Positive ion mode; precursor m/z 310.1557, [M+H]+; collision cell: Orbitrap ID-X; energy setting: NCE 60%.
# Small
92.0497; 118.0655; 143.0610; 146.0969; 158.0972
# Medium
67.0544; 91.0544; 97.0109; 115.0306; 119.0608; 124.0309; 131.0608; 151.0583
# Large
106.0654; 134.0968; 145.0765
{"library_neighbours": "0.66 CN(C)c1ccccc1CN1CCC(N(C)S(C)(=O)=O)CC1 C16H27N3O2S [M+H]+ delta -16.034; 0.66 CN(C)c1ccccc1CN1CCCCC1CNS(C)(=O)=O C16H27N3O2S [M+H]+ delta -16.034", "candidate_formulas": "C9H21FN7O2P (+1.9 ppm), C18H19N3O2 (+2.3 ppm), C10H20F5N3O2 (+2.8 ppm), C8H17F2N9O2 (+3.5 ppm); 14 CHNOPSFCl formulas within 5 ppm", "formula": "C18H19N3O2", "smiles": "CCN(C(=O)Cn1c(CO)nc2ccccc21)c1ccccc1"}
